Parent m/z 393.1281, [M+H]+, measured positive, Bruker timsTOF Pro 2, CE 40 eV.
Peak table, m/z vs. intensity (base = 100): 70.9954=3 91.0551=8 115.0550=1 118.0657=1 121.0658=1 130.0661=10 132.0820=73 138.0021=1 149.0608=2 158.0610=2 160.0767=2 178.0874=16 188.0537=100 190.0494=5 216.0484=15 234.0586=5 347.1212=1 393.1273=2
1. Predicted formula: C22H20N2O3S
2. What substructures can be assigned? carboxylic acid; amide; benzene ring; thiazole
3. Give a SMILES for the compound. O=C(O)C1CN(C(=O)Cc2csc(Cc3ccccc3)n2)Cc2ccccc21
4. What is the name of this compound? 2-[2-(2-benzyl-1,3-thiazol-4-yl)acetyl]-1,2,3,4-tetrahydroisoquinoline-4-carboxylic acid
